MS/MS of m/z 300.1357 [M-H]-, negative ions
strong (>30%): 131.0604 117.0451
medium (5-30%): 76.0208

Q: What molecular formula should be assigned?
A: C16H19N3O3
Q: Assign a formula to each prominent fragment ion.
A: 131.0604 C8H7N2-, 117.0451 C7H5N2-
Q: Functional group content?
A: carboxylic acid; amide; nitrile; pyridine; piperidine
Q: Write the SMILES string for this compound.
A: Cc1nc(C(=O)N2CCCC(CCC(=O)O)C2)ccc1C#N
Q: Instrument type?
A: Bruker timsTOF Pro 2
Q: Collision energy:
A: 60 eV
Q: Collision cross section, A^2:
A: 172.1
